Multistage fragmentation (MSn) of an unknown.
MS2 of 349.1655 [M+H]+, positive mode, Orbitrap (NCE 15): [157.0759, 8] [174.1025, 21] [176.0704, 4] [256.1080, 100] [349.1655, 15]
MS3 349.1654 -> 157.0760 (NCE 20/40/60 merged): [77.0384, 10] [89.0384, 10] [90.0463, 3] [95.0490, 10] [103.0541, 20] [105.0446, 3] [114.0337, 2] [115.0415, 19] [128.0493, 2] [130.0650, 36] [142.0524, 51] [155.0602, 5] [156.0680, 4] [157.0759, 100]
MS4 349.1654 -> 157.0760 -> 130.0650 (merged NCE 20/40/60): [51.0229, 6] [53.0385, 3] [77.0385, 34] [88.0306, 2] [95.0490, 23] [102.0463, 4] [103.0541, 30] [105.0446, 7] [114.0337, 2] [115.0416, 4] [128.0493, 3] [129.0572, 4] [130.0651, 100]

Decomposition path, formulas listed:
C20H21N4O2+ -(C10H12N2O2)-> C10H9N2+ -(CHN)-> C9H8N+
{"formula": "C20H20N4O2", "smiles": "C(=O)(CCC(=O)Nc1ccccc1)NN=Cc1c(C)[nH]c2ccccc12"}
